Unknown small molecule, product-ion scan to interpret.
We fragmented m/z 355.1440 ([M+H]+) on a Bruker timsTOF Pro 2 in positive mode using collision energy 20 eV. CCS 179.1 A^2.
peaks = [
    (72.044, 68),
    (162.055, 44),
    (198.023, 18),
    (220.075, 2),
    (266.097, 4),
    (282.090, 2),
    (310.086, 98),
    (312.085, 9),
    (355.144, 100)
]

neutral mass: 354.1362
precursor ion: C15H23N4O4S+
fragments: 310.086 C13H16N3O4S+; 198.023 C8H8NO3S+; 72.044 C3H6NO+
neutral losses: C2H7N (dimethylamine or ethylamine) to 310.086
formula: C15H22N4O4S
rdbe: 7
groups: amide; sulfonamide; urea; benzene ring; piperazine
smiles: CC(=O)Nc1ccc(S(=O)(=O)N2CCN(C(=O)N(C)C)CC2)cc1
